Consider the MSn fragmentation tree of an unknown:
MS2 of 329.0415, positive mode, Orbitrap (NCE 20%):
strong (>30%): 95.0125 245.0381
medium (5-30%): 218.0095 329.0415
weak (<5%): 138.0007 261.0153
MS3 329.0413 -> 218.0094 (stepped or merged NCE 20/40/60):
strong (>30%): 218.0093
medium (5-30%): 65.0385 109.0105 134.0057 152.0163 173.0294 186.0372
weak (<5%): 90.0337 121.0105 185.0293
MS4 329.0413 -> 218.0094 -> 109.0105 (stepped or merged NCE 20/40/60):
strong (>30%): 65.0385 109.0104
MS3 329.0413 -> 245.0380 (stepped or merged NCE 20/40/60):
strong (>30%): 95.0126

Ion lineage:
C16H13N2O2S2+ -(C5H5NO2)-> C11H8NS2+ -(C5H3NS)-> C6H5S+
C16H13N2O2S2+ -(C4H4S)-> C12H9N2O2S+
{"adduct": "[M+H]+", "formula": "C16H12N2O2S2", "smiles": "O=C(c1ccco1)N1N=C(c2cccs2)CC1c1cccs1"}
